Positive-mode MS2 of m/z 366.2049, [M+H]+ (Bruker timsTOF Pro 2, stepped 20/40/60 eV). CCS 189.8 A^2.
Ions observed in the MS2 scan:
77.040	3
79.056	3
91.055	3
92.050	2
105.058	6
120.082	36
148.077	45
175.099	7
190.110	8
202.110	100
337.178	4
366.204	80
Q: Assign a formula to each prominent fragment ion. 202.110 C10H12N5+; 190.110 C9H12N5+; 175.099 C9H11N4+; 148.077 C9H10NO+; 120.082 C8H10N+
Provide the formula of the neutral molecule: C19H23N7O
Name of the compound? 3-[7-(5-ethyl-4H-1,2,4-triazol-3-yl)-2H,4H,5H,6H,7H-pyrazolo[4,3-c]pyridine-5-carbonyl]-N,N-dimethylaniline
Translate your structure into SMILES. CCc1nnc(C2CN(C(=O)c3cccc(N(C)C)c3)Cc3c[nH]nc32)[nH]1
